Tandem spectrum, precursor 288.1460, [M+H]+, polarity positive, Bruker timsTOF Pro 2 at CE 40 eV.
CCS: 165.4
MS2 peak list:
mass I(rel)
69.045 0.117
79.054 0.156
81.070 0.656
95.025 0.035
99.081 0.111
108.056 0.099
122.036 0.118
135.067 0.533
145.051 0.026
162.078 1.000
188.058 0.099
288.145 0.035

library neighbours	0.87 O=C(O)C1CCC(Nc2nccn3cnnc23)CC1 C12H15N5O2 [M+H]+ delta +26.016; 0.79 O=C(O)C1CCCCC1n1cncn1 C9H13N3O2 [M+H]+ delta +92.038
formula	C14H17N5O2
fragments	162.078 C7H8N5+; 122.036 C5H4N3O+; 81.070 C6H9+; 79.054 C6H7+; 69.045 C3H5N2+
smiles	CCC1CCC(C(=O)Nc2cncnc2-n2cccn2)O1
